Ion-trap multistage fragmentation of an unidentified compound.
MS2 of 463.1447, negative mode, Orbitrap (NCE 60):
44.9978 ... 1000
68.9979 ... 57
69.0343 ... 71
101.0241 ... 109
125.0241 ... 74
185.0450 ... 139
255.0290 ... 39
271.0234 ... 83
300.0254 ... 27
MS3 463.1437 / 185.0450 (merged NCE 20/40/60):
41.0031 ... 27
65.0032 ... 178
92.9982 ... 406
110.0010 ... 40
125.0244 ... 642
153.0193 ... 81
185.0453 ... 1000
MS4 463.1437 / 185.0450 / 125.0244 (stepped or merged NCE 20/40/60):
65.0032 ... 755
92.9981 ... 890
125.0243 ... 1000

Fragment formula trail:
C19H27O13-, minus C11H18O8 gives C8H9O5-, minus C2H4O2 gives C6H5O3-
ADDUCT: [M+HCOO]-
FORMULA: C18H26O11
NP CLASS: Terpenoids > Monoterpenoids > Secoiridoid monoterpenoids
SMILES: CC=C1C(OC2OC(CO)C(O)C(O)C2O)OC=C(C(=O)OC)C1CC(=O)OC
NAME: oleoside dimethyl ester
